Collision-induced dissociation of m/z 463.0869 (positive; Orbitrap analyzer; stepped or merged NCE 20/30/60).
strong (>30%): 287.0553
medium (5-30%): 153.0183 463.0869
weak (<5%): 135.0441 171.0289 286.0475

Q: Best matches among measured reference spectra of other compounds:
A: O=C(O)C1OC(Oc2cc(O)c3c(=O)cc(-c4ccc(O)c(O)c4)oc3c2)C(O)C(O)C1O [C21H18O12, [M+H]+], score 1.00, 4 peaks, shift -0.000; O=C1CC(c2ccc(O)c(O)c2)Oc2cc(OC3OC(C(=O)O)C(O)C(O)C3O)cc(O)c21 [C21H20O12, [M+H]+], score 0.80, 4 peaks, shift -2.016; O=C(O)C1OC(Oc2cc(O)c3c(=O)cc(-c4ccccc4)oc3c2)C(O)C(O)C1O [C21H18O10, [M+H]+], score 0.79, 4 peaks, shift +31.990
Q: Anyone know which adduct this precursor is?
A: [M+H]+
Q: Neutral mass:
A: 462.0798
Q: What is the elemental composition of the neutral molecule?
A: C21H18O12
Q: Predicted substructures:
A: carboxylic acid; phenol; alcohol; glycoside; benzene ring
Q: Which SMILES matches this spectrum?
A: C1(O)C(Oc2cc(-c3cc(=O)c4c(O)cc(O)cc4o3)ccc2O)OC(C(=O)O)C(O)C1O
Q: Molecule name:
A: Luteolin 3'-o-glucuronide
Q: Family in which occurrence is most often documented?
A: Lamiaceae
